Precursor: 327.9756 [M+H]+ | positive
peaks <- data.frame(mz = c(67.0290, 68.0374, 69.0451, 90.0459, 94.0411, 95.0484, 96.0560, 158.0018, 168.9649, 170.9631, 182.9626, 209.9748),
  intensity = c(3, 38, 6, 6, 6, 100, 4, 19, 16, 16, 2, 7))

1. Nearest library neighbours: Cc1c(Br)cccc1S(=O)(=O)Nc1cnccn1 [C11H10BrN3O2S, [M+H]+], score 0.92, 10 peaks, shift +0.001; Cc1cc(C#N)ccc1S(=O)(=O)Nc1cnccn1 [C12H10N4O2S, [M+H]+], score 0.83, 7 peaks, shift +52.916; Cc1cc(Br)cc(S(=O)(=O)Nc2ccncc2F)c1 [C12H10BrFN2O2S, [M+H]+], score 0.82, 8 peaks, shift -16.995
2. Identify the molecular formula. C11H10BrN3O2S
3. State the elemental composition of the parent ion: C11H11BrN3O2S+
4. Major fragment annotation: 168.9649 C7H6Br+, 158.0018 C4H4N3O2S+, 94.0411 C4H4N3+
5. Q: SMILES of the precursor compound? Cc1cc(Br)ccc1S(=O)(=O)Nc1cnccn1
6. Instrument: Bruker timsTOF Pro 2
7. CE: 40 eV
8. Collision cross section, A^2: 167.3
